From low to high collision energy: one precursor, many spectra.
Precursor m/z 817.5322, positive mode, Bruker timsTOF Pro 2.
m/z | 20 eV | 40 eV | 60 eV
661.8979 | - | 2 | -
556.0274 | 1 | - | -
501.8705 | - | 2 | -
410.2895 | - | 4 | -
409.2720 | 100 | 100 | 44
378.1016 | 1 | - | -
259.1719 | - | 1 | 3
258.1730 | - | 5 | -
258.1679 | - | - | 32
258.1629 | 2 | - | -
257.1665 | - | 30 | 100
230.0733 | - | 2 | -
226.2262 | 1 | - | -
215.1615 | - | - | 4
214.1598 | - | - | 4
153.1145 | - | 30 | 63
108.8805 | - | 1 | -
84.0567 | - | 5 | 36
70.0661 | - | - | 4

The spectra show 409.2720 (C23H33N6O+) as the strongest signal at low energy, with 257.1665 (C16H21N2O+) taking its place at high energy.
{"adduct": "[2M+H]+", "fragments": "409.2720 C23H33N6O+; 257.1665 C16H21N2O+; 153.1145 C7H13N4+; 84.0567 C3H6N3+", "formula": "C23H32N6O", "smiles": "C1CCC(c2nncn2C)N1C(=O)NC1CCC2CN(Cc3ccccc3)CC2C1"}
